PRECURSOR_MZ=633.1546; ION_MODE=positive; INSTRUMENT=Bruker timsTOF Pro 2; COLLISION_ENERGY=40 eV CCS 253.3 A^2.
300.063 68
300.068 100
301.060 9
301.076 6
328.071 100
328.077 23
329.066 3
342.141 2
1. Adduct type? [2M+Na]+
2. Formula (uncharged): C12H9F2N7O
3. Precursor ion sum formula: C24H18F4N14NaO2+
